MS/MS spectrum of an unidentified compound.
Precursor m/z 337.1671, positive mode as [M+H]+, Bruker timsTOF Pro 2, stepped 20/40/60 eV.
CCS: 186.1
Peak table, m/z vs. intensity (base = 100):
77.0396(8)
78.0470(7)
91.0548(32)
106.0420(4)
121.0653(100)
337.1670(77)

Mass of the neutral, [M+H]+ basis: 337.1671 - 1.0073 = 336.1598 Da
Neutral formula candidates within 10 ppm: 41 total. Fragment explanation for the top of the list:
C12H20N10S +1.5 ppm, 100%
C19H20N4O2 +3.6 ppm, 100%
C18H24O6 +7.5 ppm, 100%
The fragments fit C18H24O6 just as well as C19H20N4O2, but the true formula is C19H20N4O2 (+3.6 ppm, RDBE 12).
Formulas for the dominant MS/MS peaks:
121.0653 C8H9O+, loss of C11H12N4O
91.0548 C7H7+, loss of C12H14N4O2; benzyl/tropylium
78.0470 C6H6+, loss of C13H15N4O2
77.0396 C6H5+, loss of C13H16N4O2; phenyl
The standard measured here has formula C19H20N4O2 and structure COc1cccc(CNc2ccc(-c3nc(C)c(C)c(=O)[nH]3)cn2)c1.
